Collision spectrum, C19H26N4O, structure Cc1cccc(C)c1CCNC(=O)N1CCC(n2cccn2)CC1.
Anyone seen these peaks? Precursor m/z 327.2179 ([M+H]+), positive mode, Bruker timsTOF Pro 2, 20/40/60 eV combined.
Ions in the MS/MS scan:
mass/charge & RA & label \\
67.0542 & 9 & C5H7+ \\
69.0447 & 17 & C3H5N2+ \\
81.0446 & 9 & C4H5N2+ \\
84.0808 & 29 & C5H10N+ \\
105.0701 & 3 & C8H9+ \\
110.0604 & 7 & C6H8NO+ \\
131.0862 & 2 & C10H11+ \\
133.1017 & 12 & C10H13+ \\
135.0925 & 2 & C8H11N2+ \\
152.1190 & 25 & C8H14N3+ \\
178.0982 & 100 & C9H12N3O+ \\
259.1809 & 5 & C16H23N2O+ \\
327.2184 & 36 & C19H27N4O+ \\
Ion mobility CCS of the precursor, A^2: 171.3
